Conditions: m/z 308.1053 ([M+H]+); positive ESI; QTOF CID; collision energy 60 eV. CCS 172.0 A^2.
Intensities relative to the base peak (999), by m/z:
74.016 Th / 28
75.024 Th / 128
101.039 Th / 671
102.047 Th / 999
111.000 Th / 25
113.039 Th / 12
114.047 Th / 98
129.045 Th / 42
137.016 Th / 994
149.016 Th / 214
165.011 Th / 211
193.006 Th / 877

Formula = C16H18ClNO3
Smiles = COC1CCN(C(=O)c2oc3ccc(Cl)cc3c2C)CC1
